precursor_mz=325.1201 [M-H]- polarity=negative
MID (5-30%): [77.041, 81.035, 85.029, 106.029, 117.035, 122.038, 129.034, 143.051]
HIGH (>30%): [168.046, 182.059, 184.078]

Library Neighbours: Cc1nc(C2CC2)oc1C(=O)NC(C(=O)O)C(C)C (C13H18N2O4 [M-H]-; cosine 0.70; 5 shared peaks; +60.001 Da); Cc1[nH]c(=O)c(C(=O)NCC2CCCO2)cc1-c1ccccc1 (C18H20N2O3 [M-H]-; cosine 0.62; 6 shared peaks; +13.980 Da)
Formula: C18H18N2O4
Groups: carboxylic acid, amide, benzene ring, pyrrolidine
Smiles: c1(C(=O)N2CCCC2C(=O)O)nc(-c2ccccc2)oc1C1CC1
Instrument: Bruker timsTOF Pro 2
Collision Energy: 60 eV
Ccs: 192.2
